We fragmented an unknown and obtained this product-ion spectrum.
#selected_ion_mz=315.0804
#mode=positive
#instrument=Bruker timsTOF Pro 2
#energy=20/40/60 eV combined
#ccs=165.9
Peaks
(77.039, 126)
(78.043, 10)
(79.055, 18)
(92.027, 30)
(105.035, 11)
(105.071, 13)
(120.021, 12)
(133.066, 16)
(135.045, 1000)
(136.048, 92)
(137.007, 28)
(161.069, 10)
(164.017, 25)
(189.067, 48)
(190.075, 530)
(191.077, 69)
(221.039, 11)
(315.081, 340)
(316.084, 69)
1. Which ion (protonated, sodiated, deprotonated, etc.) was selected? [M+H]+
2. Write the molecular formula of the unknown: C16H14N2O3S
3. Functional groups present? phenol, methoxy, thioether, benzene ring
4. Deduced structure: COc1ccccc1-c1nnc(CSc2ccccc2O)o1
